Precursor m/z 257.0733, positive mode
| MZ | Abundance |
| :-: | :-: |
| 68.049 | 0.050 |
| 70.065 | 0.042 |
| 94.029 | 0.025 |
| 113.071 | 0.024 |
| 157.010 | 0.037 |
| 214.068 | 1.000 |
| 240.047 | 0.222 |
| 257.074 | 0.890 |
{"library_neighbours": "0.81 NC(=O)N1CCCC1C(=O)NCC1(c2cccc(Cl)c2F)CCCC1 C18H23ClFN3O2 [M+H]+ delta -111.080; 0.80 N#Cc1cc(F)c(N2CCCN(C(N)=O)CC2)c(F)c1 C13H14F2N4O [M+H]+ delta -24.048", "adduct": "[M+H]+", "neutral_mass": "256.0659", "candidate_formulas": "C11H10F2N2O3 (+0.3 ppm), C13H14ClFO2 (-2.4 ppm), C8H11F3N2O4 (-4.2 ppm), C9H10ClFN6 (+8.1 ppm); 25 CHNOPSFCl formulas within 10 ppm", "formula": "C11H10F2N2O3", "fragments": "240.047 C11H8F2NO3+, 214.068 C10H10F2NO2+, 157.010 C7H3F2O2+, 70.065 C4H8N+, 68.049 C4H6N+", "smiles": "NC(=O)N1CC2Oc3c(F)ccc(F)c3OC2C1", "instrument": "Bruker timsTOF Pro 2", "collision_energy": "20 eV", "ccs": "158.6"}
